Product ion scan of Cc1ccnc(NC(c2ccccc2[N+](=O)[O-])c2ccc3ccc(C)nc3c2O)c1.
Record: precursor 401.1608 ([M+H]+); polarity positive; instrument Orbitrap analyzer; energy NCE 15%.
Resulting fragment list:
109.0759 178 C6H9N2+
120.0443 975 C7H6NO+
159.0678 258 C10H9NO+
174.0549 465
247.0968 297
248.0943 201 C16H12N2O+
249.1021 150 C16H13N2O+
262.0861 120 C17H12NO2+
263.0938 125
275.0816 240 C17H11N2O2+
276.0894 74 C17H12N2O2+
293.0920 999 C17H13N2O3+
